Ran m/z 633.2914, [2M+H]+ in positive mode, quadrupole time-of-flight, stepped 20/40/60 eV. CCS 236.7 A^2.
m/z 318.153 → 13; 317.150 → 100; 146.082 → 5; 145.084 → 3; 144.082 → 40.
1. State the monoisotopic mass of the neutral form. 316.1423
2. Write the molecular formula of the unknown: C17H20N2O4
3. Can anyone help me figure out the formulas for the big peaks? 317.150 C17H21N2O4+; 146.082 C6H12NO3+; 144.082 C10H10N+
4. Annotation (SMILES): C1C(CC(=O)O)OCCN1C(=O)Cc1cn(C)c2ccccc12
